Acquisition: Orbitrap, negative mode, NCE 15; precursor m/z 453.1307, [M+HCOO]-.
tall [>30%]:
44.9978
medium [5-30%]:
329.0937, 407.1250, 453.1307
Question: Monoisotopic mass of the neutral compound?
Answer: 408.1340
Question: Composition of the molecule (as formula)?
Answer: C21H25ClO6
Question: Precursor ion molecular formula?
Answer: C22H26ClO8-
Question: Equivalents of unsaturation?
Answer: 9
Question: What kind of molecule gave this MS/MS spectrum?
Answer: Organooxygen compounds / Carbohydrates and carbohydrate conjugates
Question: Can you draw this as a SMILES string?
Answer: CCOc1ccc(Cc2cc(C3OC(CO)C(O)C(O)C3O)ccc2Cl)cc1
Question: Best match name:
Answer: Dapagliflozin
